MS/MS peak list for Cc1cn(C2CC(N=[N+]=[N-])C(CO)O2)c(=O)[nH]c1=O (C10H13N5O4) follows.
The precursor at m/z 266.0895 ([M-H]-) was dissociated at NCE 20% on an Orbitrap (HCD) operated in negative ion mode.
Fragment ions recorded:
41.998=1.00 125.035=0.06 150.055=0.03 180.066=0.02 193.061=0.09 223.072=0.72 266.089=0.08
